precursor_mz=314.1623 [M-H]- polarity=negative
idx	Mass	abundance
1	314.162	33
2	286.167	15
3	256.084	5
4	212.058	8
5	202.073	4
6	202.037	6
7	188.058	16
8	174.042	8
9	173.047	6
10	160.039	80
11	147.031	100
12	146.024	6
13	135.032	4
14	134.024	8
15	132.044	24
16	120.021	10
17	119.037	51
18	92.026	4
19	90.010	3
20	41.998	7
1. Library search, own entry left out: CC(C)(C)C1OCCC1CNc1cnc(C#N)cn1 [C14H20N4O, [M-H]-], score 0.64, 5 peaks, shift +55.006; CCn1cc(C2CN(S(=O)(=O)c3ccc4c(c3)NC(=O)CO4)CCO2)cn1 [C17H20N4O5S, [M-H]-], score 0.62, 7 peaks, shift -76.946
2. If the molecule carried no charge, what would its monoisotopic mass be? 315.1695
3. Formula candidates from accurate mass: C16H21N5O2 (+0.2 ppm), C16H29NOS2 (+1.6 ppm), C10H27Cl2N7 (-2.9 ppm); 11 CHNOPSFCl formulas within 5 ppm
4. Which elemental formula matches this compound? C16H21N5O2
5. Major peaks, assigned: 286.167 C15H20N5O-, 212.058 C10H6N5O-, 202.037 C8H4N5O2-, 188.058 C8H6N5O-, 174.042 C7H4N5O-, 147.031 C6H3N4O-, 119.037 C5H3N4-, 41.998 CNO-
6. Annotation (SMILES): C1(C(C)(C)C)CCN(C(=O)c2nc3cncnc3[nH]c2=O)CC1
7. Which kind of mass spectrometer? Orbitrap ID-X
8. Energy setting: NCE 60
